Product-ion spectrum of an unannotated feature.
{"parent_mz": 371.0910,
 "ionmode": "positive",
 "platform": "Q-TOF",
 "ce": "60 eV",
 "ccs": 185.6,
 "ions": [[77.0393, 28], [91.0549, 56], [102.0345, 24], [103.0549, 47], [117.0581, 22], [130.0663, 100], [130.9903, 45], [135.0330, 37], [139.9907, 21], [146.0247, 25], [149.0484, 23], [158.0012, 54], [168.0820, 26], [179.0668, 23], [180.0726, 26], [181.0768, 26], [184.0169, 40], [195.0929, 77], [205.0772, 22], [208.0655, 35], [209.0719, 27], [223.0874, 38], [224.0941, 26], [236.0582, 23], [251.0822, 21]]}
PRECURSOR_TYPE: [M+H]+. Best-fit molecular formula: C18H15ClN4O3. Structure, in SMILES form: N(C(=O)c1cn(-c2cccc(C)c2)nn1)c1cc2c(cc1Cl)OCCO2.
